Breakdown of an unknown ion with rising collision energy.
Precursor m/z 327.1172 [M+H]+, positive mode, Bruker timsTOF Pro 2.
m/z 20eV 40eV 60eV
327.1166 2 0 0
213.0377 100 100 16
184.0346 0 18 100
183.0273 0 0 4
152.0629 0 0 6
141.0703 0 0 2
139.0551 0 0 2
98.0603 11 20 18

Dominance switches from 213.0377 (C13H9OS+) to 184.0346 (C12H8S+) across the collision energy range.
1. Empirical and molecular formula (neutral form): C18H18N2O2S
2. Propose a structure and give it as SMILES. CN1CC(NC(=O)c2ccccc2Sc2ccccc2)CC1=O
